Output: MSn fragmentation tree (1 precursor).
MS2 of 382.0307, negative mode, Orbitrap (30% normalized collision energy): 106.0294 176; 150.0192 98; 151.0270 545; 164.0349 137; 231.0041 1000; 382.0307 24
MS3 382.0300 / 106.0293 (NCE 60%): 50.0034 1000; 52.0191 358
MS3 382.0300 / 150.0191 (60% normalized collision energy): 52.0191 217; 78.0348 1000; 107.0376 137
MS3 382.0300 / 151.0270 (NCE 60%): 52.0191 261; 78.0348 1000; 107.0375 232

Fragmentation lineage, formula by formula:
C15H7F7NO3-, minus C9H3F7O2 gives C6H4NO-
C15H7F7NO3-, minus C8H3F7 gives C7H4NO3-
C15H7F7NO3-, minus C8H2F7 gives C7H5NO3-
1. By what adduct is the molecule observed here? [M-H]-
2. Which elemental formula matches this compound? C15H8F7NO3
3. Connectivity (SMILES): O=C(O)c1cc(NCc2c(F)c(F)c(C(F)(F)F)c(F)c2F)ccc1O
4. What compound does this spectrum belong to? Nelonemdaz
